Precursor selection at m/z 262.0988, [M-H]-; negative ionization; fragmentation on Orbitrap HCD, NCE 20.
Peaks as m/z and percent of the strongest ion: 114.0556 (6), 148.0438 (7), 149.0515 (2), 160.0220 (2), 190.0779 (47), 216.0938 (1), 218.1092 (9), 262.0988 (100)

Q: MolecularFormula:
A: C13H14FN3O2
Q: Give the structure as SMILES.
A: O=C(O)C1CCCN1Cc1nc2c(F)cccc2[nH]1
